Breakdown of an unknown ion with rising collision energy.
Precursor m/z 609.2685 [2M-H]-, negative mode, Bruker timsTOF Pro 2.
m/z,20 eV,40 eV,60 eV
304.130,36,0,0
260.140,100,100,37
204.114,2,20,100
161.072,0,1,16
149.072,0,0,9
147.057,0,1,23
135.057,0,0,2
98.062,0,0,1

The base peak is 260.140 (C14H18N3O2-) when the collision energy is low and 204.114 (C11H14N3O-) when it is high.
Question: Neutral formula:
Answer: C15H19N3O4
Question: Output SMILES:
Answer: CC(C(=O)O)C(=O)N1CCN(c2ccc(C(N)=O)cc2)CC1
